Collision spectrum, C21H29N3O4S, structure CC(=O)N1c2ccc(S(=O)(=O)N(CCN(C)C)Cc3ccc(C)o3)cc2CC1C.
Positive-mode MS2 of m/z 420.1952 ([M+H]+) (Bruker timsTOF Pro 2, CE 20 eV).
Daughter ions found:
95.049/1.00 "C6H7O+",
324.138/0.04 "C15H22N3O3S+",
326.154/0.68 "C15H24N3O3S+",
328.152/0.06,
338.154/0.02 "C16H24N3O3S+",
420.196/0.39 "C21H30N3O4S+"
Collision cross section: 204.1
